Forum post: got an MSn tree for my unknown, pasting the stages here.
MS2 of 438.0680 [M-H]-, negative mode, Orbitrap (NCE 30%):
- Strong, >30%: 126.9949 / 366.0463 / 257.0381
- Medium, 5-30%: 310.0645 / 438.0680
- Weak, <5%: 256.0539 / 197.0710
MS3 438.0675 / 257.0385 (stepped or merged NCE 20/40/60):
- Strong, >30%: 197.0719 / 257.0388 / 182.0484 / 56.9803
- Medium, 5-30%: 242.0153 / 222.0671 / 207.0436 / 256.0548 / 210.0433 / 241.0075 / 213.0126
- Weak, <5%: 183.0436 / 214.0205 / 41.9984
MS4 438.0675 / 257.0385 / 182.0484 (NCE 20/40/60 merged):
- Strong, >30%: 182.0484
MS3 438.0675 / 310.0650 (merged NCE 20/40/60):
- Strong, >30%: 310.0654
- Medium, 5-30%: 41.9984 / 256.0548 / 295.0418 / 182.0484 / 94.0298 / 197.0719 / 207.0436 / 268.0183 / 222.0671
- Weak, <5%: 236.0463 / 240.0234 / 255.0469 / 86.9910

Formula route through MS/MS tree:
C22H17ClN3O3S-, minus C9H8ClNO gives C13H9N2O2S-, minus C2H3OS gives C11H6N2O-
C22H17ClN3O3S-, minus C6H5ClO gives C16H12N3O2S-
{"formula": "C22H18ClN3O3S", "smiles": "CC(Oc1cccc(Cl)c1)C(=O)Nc1ccc2c(c1)Sc1ncccc1C(=O)N2C"}
